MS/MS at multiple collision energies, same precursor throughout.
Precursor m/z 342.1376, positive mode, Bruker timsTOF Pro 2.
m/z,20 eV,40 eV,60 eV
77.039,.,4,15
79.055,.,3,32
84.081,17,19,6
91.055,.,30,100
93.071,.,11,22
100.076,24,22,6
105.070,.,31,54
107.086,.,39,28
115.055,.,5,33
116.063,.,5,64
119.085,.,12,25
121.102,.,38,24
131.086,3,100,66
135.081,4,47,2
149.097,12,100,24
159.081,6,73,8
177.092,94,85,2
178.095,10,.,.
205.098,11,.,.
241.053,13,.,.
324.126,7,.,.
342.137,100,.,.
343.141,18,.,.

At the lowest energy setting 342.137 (C16H24NO5S+) is the base peak; at the highest, 91.055 (C7H7+) is.
{"adduct": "[M+H]+", "fragments": "241.053 C11H13O4S+; 177.092 C11H13O2+; 159.081 C11H11O+; 149.097 C10H13O+; 135.081 C9H11O+; 131.086 C10H11+; 121.102 C9H13+; 119.085 C9H11+", "formula": "C16H23NO5S", "smiles": "Cc1cc(C)c(S(=O)(=O)N2CCC(O)C2C)c(C)c1CC(=O)O"}
